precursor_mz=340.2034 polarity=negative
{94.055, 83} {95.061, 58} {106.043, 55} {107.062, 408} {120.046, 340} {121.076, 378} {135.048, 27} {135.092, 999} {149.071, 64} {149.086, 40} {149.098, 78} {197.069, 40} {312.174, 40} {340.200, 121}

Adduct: [M-H]-. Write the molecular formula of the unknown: C20H27N3O2. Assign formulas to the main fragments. 135.092 C8H11N2-; 121.076 C7H9N2-; 120.046 C7H6NO-; 107.062 C6H7N2-; 94.055 C5H6N2-. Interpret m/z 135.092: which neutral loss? C12H15NO2. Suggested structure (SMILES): Cc1ncc2n1CC(C(=O)NCc1cccc(OCC(C)C)c1)CC2. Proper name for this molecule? 3-methyl-N-{[3-(2-methylpropoxy)phenyl]methyl}-5H,6H,7H,8H-imidazo[1,5-a]pyridine-6-carboxamide. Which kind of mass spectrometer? Bruker timsTOF Pro 2. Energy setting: 40 eV. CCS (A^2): 191.3.
